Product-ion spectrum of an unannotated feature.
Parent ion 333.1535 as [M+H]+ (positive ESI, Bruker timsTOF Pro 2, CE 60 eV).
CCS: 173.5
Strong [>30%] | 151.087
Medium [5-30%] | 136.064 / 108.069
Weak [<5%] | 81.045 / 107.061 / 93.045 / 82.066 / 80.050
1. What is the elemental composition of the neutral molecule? C14H19F3N4O2
2. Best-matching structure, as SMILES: CC(C)c1cc(C(=O)N2CC(C(N)=O)C(C(F)(F)F)C2)nn1C
